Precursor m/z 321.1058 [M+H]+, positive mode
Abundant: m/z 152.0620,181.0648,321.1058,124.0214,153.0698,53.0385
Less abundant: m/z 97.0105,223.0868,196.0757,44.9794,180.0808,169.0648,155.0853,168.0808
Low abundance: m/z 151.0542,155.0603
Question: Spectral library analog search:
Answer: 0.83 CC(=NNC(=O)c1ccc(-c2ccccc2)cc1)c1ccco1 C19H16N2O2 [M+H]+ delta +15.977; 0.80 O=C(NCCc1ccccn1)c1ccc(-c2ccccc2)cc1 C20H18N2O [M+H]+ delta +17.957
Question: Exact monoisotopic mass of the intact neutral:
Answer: 320.0983
Question: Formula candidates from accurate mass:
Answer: C19H16N2OS (+0.6 ppm), C9H20ClF2N4O2P (+1.5 ppm), C17H21O2PS (-4.6 ppm); 33 CHNOPSFCl formulas within 5 ppm
Question: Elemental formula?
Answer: C19H16N2OS
Question: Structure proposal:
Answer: Cc1ccc(C=NNC(=O)c2ccc(-c3ccccc3)cc2)s1
Question: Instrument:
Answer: Orbitrap ID-X, MSn scans merged into one pseudo-MS2
Question: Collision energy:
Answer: merged NCE 20/30/40/60
